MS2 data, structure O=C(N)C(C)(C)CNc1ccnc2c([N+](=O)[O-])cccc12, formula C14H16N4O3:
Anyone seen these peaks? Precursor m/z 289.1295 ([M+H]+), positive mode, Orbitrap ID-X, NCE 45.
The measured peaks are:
**High, above 30% of base peak** 202.0608
**Mid, 5-30%** 156.0679 198.1149 216.0402 244.1078
**Low, below 5%** 171.0551 213.1021 243.1364
